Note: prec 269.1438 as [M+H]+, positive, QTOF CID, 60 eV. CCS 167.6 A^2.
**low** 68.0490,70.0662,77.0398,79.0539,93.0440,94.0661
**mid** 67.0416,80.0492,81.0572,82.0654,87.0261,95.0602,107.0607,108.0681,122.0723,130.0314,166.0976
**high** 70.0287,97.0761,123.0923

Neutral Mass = 268.1358
Fragments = 123.0923 C7H11N2+; 97.0761 C5H9N2+; 82.0654 C5H8N+; 70.0287 C3H4NO+; 67.0416 C4H5N+
Formula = C12H20N4OS
Rdbe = 5
Groups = urea, thioether, pyrazole
Smiles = Cc1nn(C)cc1C(C)NC(=O)N1CCSCC1
